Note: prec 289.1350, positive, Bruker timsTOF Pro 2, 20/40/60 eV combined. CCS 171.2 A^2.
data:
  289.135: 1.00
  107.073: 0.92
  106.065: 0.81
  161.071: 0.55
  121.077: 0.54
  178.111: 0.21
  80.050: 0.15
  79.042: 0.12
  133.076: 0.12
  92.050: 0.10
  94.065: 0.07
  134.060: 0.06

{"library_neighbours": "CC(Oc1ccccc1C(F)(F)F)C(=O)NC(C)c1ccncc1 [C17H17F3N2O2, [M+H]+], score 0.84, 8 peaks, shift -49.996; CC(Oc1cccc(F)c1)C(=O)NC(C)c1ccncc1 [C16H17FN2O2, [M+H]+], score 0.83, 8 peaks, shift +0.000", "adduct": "[M+H]+", "formula": "C16H17FN2O2", "smiles": "CC(Oc1ccccc1F)C(=O)NC(C)c1ccncc1"}
